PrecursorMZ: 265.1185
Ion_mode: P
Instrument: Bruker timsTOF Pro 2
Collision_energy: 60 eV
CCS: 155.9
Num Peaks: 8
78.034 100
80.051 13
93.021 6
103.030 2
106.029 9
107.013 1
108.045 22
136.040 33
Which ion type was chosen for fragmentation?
[M+H]+
Which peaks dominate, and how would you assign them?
136.040 C7H6NO2+; 108.045 C6H6NO+; 106.029 C6H4NO+; 80.051 C5H6N+; 78.034 C5H4N+
Anyone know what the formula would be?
C13H16N2O4
Contained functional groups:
carboxylic acid, amide, methoxy, pyridine
Structure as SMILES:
COc1ncccc1C(=O)NC1CCC(C(=O)O)C1
